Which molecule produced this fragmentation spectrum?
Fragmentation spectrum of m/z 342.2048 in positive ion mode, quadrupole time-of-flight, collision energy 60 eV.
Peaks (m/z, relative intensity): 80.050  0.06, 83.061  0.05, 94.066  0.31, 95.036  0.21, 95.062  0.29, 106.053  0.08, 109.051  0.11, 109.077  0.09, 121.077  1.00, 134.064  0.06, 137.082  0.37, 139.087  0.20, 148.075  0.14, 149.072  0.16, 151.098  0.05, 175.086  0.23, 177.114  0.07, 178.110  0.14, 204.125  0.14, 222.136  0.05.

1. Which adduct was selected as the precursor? [M+H]+
2. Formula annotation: C17H23N7O
3. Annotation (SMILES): CCCc1cc(N2CCOC(Cn3cc(C)cn3)C2)n2ncnc2n1
